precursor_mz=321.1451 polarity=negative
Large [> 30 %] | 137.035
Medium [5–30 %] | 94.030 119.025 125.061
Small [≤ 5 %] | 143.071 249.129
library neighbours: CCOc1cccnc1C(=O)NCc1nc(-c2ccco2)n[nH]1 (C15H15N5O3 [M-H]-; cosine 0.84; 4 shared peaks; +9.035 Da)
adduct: [M-H]-
neutral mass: 322.1529
formula: C16H22N2O5
smiles: C(=O)(O)C(CNC(=O)c1ncccc1OCC)C1CCOCC1
instrument: Bruker timsTOF Pro 2
collision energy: 40 eV
ccs: 178.8
